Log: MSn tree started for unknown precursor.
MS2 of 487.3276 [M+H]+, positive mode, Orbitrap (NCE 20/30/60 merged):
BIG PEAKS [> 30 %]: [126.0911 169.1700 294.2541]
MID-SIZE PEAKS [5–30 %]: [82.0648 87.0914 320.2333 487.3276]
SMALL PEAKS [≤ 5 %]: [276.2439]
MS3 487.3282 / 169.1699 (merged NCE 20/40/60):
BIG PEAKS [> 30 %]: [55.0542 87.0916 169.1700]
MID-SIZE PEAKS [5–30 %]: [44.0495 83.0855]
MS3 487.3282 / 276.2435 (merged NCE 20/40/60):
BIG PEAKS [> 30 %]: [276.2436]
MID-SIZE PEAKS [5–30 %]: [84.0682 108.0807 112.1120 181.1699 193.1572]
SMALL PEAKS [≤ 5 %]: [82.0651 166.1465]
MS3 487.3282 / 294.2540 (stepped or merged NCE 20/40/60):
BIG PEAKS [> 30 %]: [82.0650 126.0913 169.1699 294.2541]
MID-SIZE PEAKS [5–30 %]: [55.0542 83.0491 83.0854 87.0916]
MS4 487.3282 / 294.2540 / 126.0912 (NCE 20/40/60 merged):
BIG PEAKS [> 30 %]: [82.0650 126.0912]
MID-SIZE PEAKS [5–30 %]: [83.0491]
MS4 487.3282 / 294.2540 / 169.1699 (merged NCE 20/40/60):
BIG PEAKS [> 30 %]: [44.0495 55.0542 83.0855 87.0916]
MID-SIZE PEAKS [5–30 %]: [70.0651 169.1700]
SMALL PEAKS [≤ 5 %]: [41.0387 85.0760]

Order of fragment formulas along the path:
C27H43N4O4+, minus C17H22N2O4 gives C10H21N2+
C27H43N4O4+, minus C10H13NO4 gives C17H30N3+
C27H43N4O4+, minus C10H11NO3 gives C17H32N3O+, minus C10H20N2 gives C7H12NO+
C27H43N4O4+, minus C10H11NO3 gives C17H32N3O+, minus C7H11NO gives C10H21N2+
{"formula": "C27H42N4O4", "smiles": "CCOC(=O)c1c(C)[nH]c(C(=O)N2CCC(CC(=O)N3CCN(C4CCCCC4)CC3)CC2)c1C"}
